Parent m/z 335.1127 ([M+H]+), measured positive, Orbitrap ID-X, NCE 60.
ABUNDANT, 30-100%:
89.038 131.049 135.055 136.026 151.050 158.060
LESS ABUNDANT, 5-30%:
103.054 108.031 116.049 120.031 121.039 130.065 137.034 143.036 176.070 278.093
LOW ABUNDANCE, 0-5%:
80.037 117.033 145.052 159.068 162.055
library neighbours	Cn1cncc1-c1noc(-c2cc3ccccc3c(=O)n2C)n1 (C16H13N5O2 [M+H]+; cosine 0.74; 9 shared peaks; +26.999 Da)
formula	C18H14N4O3
smiles	COc1ccc(-c2noc(-c3cc4ccccc4c(=O)n3C)n2)cn1
